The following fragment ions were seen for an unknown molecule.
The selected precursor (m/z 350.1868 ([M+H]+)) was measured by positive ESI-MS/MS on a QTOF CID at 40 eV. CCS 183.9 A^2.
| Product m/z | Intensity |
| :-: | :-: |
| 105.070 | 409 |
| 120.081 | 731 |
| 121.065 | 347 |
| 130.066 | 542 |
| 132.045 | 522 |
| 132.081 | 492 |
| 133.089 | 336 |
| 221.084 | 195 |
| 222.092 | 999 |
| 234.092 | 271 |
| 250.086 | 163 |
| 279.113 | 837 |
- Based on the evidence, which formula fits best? C21H23N3O2
- Canonical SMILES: N#Cc1ccccc1OCC(=O)NCc1cccc(CN2CCCC2)c1
- Molecule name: 2-(2-cyanophenoxy)-N-({3-[(pyrrolidin-1-yl)methyl]phenyl}methyl)acetamide
